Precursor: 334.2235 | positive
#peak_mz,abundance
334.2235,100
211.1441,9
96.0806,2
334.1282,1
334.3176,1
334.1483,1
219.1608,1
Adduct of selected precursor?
[M+H]+
What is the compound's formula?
C17H27N5O2
Product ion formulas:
211.1441 C11H19N2O2+
What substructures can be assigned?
amide; tertiary amine; piperidine; morpholine; pyrimidine
Translate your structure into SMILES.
C(=O)(CN1CCC(N(C)c2cc(C)ncn2)CC1)N1CCOCC1
Instrument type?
Orbitrap ID-X
CE:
NCE 15
